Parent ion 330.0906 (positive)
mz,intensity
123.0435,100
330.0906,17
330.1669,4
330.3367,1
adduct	[M+H]+
candidate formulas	C8H16F5N3O3S (+0.2 ppm), C16H15N3O3S (-0.3 ppm), C10H14F3N3O6 (-0.4 ppm), C13H16FN3O4S (-3.7 ppm); 36 CHNOPSFCl formulas within 5 ppm
formula	C16H15N3O3S
precursor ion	C16H16N3O3S+
fragments	123.0435 C7H7O2+
smiles	Cc1cc(C(=O)N2CC(c3nc(-c4ccsc4)no3)C2)c(C)o1
instrument	Orbitrap ID-X
collision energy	NCE 15
